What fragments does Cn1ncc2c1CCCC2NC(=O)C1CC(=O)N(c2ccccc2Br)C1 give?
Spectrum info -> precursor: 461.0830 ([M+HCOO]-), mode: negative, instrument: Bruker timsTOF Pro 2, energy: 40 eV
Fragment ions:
Mass intensity Annotation
98.0236 0.06 C4H4NO2-
133.0472 0.05
232.1089 1.00 C12H14N3O2-
244.1146 0.03
CCS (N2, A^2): 203.3
